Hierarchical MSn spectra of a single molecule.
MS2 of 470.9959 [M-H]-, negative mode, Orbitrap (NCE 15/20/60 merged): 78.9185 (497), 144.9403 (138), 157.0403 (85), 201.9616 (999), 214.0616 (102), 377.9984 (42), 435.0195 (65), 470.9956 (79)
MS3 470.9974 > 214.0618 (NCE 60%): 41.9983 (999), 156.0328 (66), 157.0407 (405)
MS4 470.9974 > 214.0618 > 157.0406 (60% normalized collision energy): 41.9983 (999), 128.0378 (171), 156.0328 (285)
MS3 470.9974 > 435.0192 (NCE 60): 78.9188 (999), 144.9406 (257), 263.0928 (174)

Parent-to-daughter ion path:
C19H13BrClN6O2- -(C8H5BrClN3)-> C11H8N3O2- -(C2H3NO)-> C9H5N2O-
C19H13BrClN6O2- -(ClH)-> C19H12BrN6O2-
Neutral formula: C19H14BrClN6O2
Structure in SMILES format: O=C(NC)c1cc(C#N)cc(C)c1NC(=O)c1cc(Br)nn1-c1ncccc1Cl
Substance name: Cyantraniliprole
